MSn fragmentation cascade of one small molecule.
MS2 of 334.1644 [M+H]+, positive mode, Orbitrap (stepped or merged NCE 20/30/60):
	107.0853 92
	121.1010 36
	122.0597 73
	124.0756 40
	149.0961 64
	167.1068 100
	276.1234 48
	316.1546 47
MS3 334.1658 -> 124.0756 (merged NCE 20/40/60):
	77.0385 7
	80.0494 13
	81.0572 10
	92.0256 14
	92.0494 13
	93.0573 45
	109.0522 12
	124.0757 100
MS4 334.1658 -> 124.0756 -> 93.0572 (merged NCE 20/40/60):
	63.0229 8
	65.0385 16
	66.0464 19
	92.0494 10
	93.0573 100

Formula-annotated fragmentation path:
C18H24NO5+ -(C11H14O4)-> C7H10NO+ -(CH3O)-> C6H7N+
{"formula": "C18H23NO5", "class": "Benzene and substituted derivatives / Anilides", "smiles": "COc1ccc(NC(=O)C2CC(=O)OC23CCOC(C)(C)C3)cc1"}
